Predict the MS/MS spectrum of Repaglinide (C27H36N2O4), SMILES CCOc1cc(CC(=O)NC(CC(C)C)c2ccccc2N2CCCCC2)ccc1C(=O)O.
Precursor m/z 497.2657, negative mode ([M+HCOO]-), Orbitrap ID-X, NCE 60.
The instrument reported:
92.0262, 0.051
106.0420, 0.345
107.0497, 1.000
121.0290, 0.184
135.0811, 0.416
179.0705, 0.031
379.2369, 0.065
